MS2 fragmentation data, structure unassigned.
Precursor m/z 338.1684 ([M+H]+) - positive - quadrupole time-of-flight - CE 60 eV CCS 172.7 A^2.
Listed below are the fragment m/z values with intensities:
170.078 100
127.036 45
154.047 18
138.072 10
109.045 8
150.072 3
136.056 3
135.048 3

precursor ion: C17H22F2N3O2+
fragments: 170.078 C9H10F2N+; 154.047 C8H6F2N+; 138.072 C8H9FN+; 127.036 C7H5F2+; 109.045 C7H6F+
diagnostic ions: 109.045 = fluorobenzyl
formula: C17H21F2N3O2
name: 1-cyclopropyl-4-[2-(2,6-difluorophenyl)-2-(dimethylamino)acetyl]piperazin-2-one
smiles: CN(C)C(C(=O)N1CCN(C2CC2)C(=O)C1)c1c(F)cccc1F
